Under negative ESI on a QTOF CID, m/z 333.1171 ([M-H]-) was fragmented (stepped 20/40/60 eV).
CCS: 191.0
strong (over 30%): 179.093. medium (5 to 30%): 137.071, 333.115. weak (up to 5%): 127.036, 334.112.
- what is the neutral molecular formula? C16H16F2N4O2
- Any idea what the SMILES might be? Nc1nc(O)cc(C2CCN(C(=O)Cc3cc(F)ccc3F)C2)n1
